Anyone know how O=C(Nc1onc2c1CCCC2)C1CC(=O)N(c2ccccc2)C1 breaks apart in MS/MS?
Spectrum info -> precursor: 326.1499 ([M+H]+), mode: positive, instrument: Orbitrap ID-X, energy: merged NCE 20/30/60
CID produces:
(67.0538, 0.12), (79.0538, 0.12) C6H7+, (81.0331, 0.08) C5H5O+, (94.0647, 0.21) C6H8N+, (95.0487, 0.10), (96.0804, 0.21) C6H10N+, (106.0648, 1.00) C7H8N+, (122.0597, 0.24) C7H8NO+, (139.0863, 0.23) C7H11N2O+, (140.0704, 0.22), (150.0909, 0.07) C9H12NO+, (160.0754, 0.08) C10H10NO+, (178.0862, 0.10) C10H12NO2+, (193.0970, 0.50) C10H13N2O2+, (221.0921, 0.84) C11H13N2O3+, (326.1498, 0.54) C18H20N3O3+
